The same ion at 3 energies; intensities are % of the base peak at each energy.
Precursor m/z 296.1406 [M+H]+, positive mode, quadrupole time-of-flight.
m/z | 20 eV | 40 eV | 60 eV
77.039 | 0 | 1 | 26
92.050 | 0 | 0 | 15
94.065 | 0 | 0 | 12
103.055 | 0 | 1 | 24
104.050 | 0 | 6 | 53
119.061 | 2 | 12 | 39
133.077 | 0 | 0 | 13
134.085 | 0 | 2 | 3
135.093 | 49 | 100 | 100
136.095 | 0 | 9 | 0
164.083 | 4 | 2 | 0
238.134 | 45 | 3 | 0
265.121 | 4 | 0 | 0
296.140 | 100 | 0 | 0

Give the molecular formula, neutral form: C17H17N3O2. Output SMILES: O=C(NC1(c2ccccc2)COC1)c1ccnc(C2CC2)n1.
